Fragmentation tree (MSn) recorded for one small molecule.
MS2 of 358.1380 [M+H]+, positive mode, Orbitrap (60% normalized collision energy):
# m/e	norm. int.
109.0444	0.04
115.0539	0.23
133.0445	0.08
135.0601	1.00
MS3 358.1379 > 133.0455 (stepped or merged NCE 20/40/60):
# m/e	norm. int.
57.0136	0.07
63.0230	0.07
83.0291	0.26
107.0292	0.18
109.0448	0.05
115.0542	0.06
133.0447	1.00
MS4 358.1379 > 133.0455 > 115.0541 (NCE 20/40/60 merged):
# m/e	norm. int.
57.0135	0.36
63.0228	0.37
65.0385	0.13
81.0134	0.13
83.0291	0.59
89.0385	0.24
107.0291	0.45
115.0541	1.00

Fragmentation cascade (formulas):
C19H21FN3OS+ -(C10H15N3OS)-> C9H6F+
Which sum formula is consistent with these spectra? C19H20FN3OS
Enter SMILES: O=C(N1CC2CN(c3nccs3)CC2C1)C1(c2ccc(F)cc2)CC1
